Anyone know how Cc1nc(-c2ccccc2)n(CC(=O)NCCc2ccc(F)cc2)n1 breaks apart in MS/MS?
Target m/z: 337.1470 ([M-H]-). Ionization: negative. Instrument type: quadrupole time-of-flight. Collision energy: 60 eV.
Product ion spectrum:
MID (5-30%) | 130.067,157.063,170.071 [C10H8N3-],170.073
HIGH (30-100%) | 102.035,145.077,158.072 [C9H8N3-]
Ion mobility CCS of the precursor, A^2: 187.3
